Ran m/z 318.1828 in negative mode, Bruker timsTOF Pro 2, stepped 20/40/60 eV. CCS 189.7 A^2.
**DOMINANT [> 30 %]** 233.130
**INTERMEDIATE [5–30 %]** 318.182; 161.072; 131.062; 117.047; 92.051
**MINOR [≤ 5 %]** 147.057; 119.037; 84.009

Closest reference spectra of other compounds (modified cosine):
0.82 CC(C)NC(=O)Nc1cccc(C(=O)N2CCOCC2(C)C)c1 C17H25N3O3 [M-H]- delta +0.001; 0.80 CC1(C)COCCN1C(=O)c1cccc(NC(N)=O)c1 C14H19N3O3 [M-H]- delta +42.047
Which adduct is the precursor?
[M-H]-
Formula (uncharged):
C17H25N3O3
double_bond_equivalents:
7
Structure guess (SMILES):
CC(C)NC(=O)Nc1ccc(C(=O)N2CCOCC2(C)C)cc1
Any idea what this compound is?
1-[4-(3,3-dimethylmorpholine-4-carbonyl)phenyl]-3-(propan-2-yl)urea
